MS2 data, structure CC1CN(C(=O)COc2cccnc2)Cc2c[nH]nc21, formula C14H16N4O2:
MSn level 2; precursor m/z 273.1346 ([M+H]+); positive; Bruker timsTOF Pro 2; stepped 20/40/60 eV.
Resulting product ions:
peaks = {273.135: 1000, 136.088: 451, 138.103: 179, 121.077: 137, 136.040: 94, 150.103: 90, 120.057: 70, 178.098: 64}
